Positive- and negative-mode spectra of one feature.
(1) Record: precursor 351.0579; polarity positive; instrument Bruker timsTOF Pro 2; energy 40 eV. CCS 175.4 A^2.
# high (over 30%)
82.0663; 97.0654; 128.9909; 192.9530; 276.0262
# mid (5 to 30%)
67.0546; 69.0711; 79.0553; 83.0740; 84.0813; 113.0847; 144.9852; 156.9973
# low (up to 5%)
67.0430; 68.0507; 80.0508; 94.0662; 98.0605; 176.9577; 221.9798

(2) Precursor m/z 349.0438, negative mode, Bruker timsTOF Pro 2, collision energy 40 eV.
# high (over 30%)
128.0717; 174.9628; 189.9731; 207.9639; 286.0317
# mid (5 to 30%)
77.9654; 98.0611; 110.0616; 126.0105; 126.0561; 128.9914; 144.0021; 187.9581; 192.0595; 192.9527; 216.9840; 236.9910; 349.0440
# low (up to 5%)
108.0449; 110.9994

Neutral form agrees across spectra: 350.0506 from 351.0579 as [M+H]+; 350.0511 from 349.0438 as [M-H]-.
formula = C13H16ClFN2O4S
fragments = from the [M+H]+ precursor, 276.0262 C11H12ClFNO2S+, 192.9530 C6H3ClFO2S+, 128.9909 C6H3ClF+, 97.0654 C6H9O+, 82.0663 C5H8N+
smiles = NC(=O)C1(CNS(=O)(=O)c2cc(Cl)ccc2F)CCOCC1
name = 4-[(5-chloro-2-fluorobenzenesulfonamido)methyl]oxane-4-carboxamide
